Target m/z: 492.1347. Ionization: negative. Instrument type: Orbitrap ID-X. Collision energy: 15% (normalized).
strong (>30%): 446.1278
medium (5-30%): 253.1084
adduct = [M+HCOO]-
candidate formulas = C23H21N5O3S (0.0 ppm), C13H30N5O6PS2 (-2.3 ppm), C21H26N3O4PS (-3.7 ppm); 117 CHNOPSFCl formulas within 5 ppm
formula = C23H21N5O3S
fragments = 446.1278 C23H20N5O3S-
smiles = O1COc2cc(CNC(=S)N3CCN(c4ncnc5c4oc4ccccc45)CC3)ccc21
name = Amuvatinib
